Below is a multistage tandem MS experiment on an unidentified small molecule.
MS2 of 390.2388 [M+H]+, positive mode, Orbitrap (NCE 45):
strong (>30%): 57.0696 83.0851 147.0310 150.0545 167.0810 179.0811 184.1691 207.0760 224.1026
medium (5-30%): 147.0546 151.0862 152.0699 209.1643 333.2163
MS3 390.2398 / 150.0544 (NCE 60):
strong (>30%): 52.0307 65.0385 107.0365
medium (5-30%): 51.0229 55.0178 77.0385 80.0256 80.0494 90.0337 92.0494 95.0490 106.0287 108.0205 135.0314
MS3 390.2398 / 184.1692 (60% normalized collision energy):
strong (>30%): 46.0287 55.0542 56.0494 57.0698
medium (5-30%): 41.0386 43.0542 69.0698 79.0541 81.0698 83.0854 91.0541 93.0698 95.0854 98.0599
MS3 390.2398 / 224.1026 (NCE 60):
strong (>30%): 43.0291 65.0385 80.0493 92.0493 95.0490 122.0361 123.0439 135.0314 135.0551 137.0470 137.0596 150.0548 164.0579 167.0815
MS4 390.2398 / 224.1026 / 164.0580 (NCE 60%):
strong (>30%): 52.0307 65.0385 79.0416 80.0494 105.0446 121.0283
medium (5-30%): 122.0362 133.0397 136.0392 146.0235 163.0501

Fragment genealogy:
C21H32N3O4+, minus C13H24N2O2 gives C8H8NO2+
C21H32N3O4+, minus C10H10N2O3 gives C11H22NO+
C21H32N3O4+, minus C11H18O gives C10H14N3O3+, minus C2H6NO gives C8H8N2O2+
Formula	C21H31N3O4
Smiles	C1(C(=O)NN=Cc2ccc(OCC(N)=O)c(OC)c2)CCC(C(C)(C)C)CC1
